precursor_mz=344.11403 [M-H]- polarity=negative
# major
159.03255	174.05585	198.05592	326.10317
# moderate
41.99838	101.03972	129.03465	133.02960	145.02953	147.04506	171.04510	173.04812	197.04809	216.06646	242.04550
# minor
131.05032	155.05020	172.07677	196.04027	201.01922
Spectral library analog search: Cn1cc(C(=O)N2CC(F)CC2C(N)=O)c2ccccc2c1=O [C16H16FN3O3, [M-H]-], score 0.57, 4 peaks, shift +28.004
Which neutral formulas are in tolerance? C14H15F4N5O (+0.1 ppm), C18H19NO6 (+0.2 ppm), C13H19F4NO5 (+4.0 ppm); 34 CHNOPSFCl formulas within 5 ppm
Formula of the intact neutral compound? C18H19NO6
Peak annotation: 326.10317 C18H16NO5-; 198.05592 C12H8NO2-; 174.05585 C10H8NO2-; 159.03255 C9H5NO2-; 101.03972 C8H5-
double_bond_equivalents: 10
In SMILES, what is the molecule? C1(=O)c2ccccc2C2(O)NC(C)=C(C(=O)OCC3CCCO3)C12O
Instrument: Orbitrap ID-X, MSn scans merged into one pseudo-MS2
Energy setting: NCE 15/20/40/60 merged
